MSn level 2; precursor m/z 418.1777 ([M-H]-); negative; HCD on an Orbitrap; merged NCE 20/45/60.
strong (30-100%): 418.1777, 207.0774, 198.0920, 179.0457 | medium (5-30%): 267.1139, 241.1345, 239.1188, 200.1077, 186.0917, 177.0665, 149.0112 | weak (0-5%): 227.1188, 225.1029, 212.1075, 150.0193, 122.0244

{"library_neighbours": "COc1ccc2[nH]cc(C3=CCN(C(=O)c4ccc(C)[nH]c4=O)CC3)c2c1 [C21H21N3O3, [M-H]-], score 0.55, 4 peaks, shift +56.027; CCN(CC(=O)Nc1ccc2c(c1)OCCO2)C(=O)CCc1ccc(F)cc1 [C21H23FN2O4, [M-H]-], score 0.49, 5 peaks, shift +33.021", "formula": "C24H25N3O4", "smiles": "Cc1cc(C)c2[nH]c3c(c(=O)c2c1)CN(CC(=O)Nc1ccc2c(c1)OCCO2)CC3"}
